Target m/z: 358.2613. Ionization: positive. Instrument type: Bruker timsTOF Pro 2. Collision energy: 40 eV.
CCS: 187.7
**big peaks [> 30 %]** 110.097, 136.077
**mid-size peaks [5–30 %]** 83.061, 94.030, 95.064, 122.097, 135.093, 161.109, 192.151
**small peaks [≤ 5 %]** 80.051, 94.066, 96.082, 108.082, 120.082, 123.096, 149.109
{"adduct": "[M+H]+", "formula": "C20H31N5O", "fragments": "136.077 C8H10NO+, 110.097 C7H12N+, 94.030 C5H4NO+", "rdbe": "8", "smiles": "CC(C)n1cccc1C(=O)N(C)CC1CCCN(C)C1c1cncn1C"}
